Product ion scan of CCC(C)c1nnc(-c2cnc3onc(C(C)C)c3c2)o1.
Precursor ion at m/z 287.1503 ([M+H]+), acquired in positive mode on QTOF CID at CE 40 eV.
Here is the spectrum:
[79.030,7] [91.030,12] [92.038,9] [99.093,6] [106.041,57] [107.025,5] [118.041,16] [119.025,20] [133.052,47] [134.036,6] [146.036,22] [147.020,100] [161.047,53] [161.071,11] [164.048,5] [189.042,7] [203.093,15] [245.103,29]
